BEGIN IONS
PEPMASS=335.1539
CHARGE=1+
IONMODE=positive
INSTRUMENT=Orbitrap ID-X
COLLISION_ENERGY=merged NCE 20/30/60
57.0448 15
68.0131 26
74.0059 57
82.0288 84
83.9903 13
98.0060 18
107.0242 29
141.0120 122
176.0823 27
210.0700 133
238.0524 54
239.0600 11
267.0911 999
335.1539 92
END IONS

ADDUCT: [M+H]+
FORMULA: C16H22N4O2S
FRAGMENTS: 267.0911 C11H15N4O2S+, 238.0524 C9H10N4O2S+
GROUPS: thioether, pyrimidine
SMILES: CCCc1nc(SC2CCCC2)c2c(=O)n(C)c(=O)n(C)c2n1
NAME: 5-(cyclopentylthio)-1,3-dimethyl-7-propylpyrimido[4,5-d]pyrimidine-2,4(1H,3H)-dione
